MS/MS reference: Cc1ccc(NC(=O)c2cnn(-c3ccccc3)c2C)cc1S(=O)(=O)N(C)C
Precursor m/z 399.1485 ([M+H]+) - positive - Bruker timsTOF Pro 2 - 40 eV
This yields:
118.0655 2 C8H8N+
159.0923 5 C10H11N2+
185.0719 100 C11H9N2O+
274.0981 15 C17H12N3O+
290.1293 25 C18H16N3O+
